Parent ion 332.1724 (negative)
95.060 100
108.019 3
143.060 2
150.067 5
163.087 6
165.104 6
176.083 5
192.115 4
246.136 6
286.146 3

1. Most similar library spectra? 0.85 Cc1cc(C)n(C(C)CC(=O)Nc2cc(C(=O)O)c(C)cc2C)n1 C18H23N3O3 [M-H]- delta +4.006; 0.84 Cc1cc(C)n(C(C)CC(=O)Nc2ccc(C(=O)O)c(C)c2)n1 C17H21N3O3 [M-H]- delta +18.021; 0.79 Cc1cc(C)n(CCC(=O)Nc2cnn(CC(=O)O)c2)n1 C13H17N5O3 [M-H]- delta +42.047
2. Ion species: [M-H]-
3. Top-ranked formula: C16H23N5O3
4. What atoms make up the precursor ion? C16H22N5O3-
5. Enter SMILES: Cc1cc(C)n(C(C)CC(=O)Nc2cnn(C(C)(C)C(=O)O)c2)n1
6. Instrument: Bruker timsTOF Pro 2
7. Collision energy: 40 eV
8. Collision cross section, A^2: 182.2
